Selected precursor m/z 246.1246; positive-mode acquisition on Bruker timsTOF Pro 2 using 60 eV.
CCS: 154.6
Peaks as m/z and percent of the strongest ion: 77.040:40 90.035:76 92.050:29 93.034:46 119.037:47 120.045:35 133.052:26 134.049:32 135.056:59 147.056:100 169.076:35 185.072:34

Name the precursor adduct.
[M+H]+
MONOISOTOPIC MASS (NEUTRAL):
245.1164
What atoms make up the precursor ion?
C13H16N3O2+
m/z 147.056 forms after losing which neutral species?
C5H9NO
Any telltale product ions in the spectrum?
77.040 = phenyl
What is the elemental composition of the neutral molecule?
C13H15N3O2
Which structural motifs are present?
amide, aniline nitrogen, benzene ring, pyrrolidine
Any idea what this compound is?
(3S,4S)-1-(1,3-benzoxazol-2-yl)-4-methylpyrrolidine-3-carboxamide
Annotation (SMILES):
c1cccc2oc(N3CC(C)C(C(N)=O)C3)nc12
